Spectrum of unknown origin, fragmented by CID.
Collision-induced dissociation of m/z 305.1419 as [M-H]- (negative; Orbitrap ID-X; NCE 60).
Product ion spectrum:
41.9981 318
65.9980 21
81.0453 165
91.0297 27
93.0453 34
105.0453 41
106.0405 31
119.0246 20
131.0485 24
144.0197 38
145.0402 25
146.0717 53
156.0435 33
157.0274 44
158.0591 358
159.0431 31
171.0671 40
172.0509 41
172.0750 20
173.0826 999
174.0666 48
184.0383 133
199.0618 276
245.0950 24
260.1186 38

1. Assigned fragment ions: 199.0618 C10H7N4O-, 173.0826 C9H9N4-, 158.0591 C8H6N4-, 81.0453 C4H5N2-, 41.9981 CNO-
2. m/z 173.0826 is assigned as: C9H9N4-
3. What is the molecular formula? C18H18N4O
4. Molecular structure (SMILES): Cc1ccc(C)c(C(=O)Nc2ccc(-n3ccnc3C)nc2)c1
